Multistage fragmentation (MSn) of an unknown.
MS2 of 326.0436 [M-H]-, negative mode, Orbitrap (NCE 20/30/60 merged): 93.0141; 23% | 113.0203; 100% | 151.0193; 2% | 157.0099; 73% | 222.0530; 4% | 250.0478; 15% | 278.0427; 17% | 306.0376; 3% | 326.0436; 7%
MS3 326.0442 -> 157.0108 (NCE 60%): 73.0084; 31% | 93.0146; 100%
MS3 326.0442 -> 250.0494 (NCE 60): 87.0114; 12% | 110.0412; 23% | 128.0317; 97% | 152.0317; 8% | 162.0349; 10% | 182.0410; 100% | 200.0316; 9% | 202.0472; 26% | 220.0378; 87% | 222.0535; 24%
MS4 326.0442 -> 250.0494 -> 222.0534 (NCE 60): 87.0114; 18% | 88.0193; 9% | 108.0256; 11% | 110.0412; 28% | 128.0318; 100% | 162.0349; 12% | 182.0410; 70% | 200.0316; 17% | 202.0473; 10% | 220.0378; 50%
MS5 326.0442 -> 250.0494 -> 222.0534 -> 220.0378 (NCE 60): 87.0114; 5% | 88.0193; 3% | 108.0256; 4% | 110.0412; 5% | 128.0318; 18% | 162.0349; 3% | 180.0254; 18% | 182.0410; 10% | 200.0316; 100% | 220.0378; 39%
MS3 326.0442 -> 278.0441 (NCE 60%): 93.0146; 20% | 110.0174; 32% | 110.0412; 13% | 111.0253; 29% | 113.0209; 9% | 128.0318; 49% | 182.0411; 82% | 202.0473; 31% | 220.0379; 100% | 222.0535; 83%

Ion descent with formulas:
C15H8F4NO3- -(C8H5F2NO)-> C7H3F2O2-
Formula	C15H9F4NO3
Smiles	O=C(COC(=O)c1ccc(F)cc1F)Nc1cc(F)cc(F)c1
